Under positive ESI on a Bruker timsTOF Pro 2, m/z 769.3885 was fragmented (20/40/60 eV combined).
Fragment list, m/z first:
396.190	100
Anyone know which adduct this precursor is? [2M+Na]+. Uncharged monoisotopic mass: 373.2002. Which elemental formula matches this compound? C20H27N3O4. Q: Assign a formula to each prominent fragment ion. 396.190 C20H27N3NaO4+.
